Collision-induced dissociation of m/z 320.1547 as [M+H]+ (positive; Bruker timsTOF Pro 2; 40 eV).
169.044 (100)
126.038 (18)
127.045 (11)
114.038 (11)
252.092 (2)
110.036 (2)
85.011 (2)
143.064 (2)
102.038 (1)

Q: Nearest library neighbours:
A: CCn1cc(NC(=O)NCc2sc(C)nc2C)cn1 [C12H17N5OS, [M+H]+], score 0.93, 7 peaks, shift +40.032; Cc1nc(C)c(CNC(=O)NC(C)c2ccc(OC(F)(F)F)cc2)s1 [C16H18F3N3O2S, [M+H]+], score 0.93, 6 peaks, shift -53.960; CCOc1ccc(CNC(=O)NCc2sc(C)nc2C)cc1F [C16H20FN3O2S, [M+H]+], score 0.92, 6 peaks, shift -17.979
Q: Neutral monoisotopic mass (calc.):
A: 319.1467
Q: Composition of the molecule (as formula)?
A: C15H21N5OS
Q: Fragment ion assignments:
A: 169.044 C7H9N2OS+, 127.045 C6H9NS+, 126.038 C6H8NS+
Q: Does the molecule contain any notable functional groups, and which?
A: urea; pyrazole; thiazole
Q: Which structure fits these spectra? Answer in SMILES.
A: c1(C)nc(C)sc1CNC(=O)Nc1cnn(C(C)C2CC2)c1
